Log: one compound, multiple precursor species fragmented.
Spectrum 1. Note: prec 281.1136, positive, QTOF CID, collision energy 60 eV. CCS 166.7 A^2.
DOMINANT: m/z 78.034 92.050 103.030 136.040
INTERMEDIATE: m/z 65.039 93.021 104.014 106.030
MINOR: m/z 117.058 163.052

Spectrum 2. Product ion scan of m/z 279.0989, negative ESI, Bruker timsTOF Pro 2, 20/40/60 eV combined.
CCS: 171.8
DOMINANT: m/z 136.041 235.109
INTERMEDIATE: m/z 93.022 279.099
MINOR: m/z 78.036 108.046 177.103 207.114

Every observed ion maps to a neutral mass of 280.1063 from 281.1136 as [M+H]+; 280.1062 from 279.0989 as [M-H]-.
Question: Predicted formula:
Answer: C13H16N2O5
Question: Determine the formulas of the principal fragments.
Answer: from the [M+H]+ precursor, 136.040 C7H6NO2+; 104.014 C6H2NO+; 103.030 C6H3N2+; 92.050 C6H6N+; 78.034 C5H4N+
Question: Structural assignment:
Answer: CCCC(NC(=O)c1cccc(C(=O)OC)n1)C(=O)O
Question: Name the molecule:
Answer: 2-{[6-(methoxycarbonyl)pyridin-2-yl]formamido}pentanoic acid
